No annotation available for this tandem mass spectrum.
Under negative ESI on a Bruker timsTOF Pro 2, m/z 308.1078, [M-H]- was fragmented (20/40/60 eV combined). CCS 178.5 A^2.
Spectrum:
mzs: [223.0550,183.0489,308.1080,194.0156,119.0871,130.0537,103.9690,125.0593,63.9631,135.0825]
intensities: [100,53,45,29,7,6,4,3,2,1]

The [M-H]- assignment implies a neutral mass of 308.1078 + 1.0073 = 309.1151 Da.
Of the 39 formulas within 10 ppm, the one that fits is C14H19N3O3S (+1.2 ppm, RDBE 7).
With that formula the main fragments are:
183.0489 C9H11O2S-, loss of C5H7N3O
119.0871 C9H11-, loss of C5H7N3O3S
The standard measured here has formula C14H19N3O3S and structure CCCc1ccc(S(=O)(=O)Nc2nnc(CCC)o2)cc1.
Exact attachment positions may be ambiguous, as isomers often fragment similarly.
